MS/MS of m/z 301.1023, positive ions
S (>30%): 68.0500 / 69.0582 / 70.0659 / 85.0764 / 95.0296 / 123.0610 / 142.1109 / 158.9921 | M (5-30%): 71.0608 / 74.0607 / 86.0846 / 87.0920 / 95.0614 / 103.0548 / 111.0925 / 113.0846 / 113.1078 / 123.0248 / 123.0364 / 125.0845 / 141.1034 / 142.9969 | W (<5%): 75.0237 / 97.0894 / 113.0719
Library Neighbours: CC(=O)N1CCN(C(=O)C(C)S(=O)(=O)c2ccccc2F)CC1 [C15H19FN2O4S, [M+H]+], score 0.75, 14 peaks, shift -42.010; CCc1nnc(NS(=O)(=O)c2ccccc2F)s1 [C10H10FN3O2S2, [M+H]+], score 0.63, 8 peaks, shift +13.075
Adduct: [M+H]+
Candidate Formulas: C14H21O3PS (+0.4 ppm), C13H17FN2O3S (+2.1 ppm), C18H14F2O2 (-3.9 ppm), C9H16F3N4O2P (-4.2 ppm), C13H14F2N2O4 (+9.5 ppm); 47 CHNOPSFCl formulas within 10 ppm
Formula: C13H17FN2O3S
Fragments: 142.1109 C7H14N2O+, 95.0296 C6H4F+, 68.0500 C4H6N+
Diagnostic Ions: 70.0659 = pyrrolinium (proline/pyrrolidine immonium)
Smiles: N1(C(=O)C(C)S(=O)(=O)c2ccc(F)cc2)CCC(N)C1
Instrument: Bruker timsTOF Pro 2
Collision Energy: 40 eV
Ccs: 166.6
